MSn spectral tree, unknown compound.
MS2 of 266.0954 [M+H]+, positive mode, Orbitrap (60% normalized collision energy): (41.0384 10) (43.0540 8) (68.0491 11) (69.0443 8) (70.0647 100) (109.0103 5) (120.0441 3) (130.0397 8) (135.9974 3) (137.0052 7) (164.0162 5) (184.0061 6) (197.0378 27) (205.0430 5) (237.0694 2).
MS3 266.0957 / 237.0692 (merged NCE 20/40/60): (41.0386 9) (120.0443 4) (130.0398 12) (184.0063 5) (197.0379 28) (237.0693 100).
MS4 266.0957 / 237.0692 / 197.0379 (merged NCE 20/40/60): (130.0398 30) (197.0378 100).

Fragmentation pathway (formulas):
C12H16N3O2S+, minus CH3N gives C11H13N2O2S+, minus C3H4 gives C8H9N2O2S+
Q: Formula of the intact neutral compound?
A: C12H15N3O2S
Q: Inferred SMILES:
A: CN(C1=NS(=O)(=O)c2ccccc21)C1CCNC1
